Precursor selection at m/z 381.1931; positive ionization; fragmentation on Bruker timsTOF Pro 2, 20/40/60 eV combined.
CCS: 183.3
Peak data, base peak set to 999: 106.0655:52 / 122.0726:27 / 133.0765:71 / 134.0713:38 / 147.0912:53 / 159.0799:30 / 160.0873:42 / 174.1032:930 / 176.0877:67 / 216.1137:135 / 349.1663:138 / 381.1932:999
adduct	[M+H]+
neutral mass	380.1848
precursor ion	C21H25N4O3+
neutral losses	CH4O (methanol) to 349.1663
formula	C21H24N4O3
smiles	COC(=O)c1cccc(NC(=O)CCc2c(C)nc3cc(C)nn3c2C)c1C
